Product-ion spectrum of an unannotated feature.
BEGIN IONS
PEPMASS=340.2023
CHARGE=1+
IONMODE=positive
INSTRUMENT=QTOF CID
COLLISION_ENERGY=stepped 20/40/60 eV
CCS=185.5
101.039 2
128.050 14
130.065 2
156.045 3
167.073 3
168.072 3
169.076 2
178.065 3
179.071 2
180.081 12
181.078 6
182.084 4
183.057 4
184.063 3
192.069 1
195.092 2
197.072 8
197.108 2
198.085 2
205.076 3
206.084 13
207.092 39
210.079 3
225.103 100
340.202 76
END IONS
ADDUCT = [M+H]+
NEUTRAL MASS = 339.1947
PRECURSOR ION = C20H26N3O2+
FORMULA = C20H25N3O2
GROUPS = amide, methoxy, aniline nitrogen, benzene ring, pyridine, piperidine, pyrrolidine
SMILES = c1cccc2cc(C(=O)N3CCC(OC)CC3)c(N3CCCC3)nc12
NAME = 3-(4-methoxypiperidine-1-carbonyl)-2-(pyrrolidin-1-yl)quinoline
